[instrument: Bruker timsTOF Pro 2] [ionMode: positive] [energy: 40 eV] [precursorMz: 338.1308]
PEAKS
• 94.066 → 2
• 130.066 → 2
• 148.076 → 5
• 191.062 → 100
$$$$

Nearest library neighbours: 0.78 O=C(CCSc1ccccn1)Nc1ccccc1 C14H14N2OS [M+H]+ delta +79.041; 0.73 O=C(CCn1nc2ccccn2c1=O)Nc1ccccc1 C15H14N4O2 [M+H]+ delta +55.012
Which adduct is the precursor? [M+H]+
Molecule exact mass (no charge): 337.1227
Formula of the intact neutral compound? C19H16FN3O2
Does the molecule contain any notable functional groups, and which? amide, benzene ring, aryl fluoride
Proposed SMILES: O=C(CCn1nc(-c2ccc(F)cc2)ccc1=O)Nc1ccccc1
